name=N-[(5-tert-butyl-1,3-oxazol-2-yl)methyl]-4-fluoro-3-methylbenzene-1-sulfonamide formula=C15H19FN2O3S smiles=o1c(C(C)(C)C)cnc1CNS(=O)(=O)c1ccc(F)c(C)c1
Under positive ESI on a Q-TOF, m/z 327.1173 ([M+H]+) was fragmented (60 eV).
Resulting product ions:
# >30%
109.0451	96.0810	94.0655	83.0295	81.0575	80.0497
# 5-30%
79.0545	77.0386	68.0497
# <5%
138.0787	123.0563	98.0971	89.0390	78.0343	69.0702
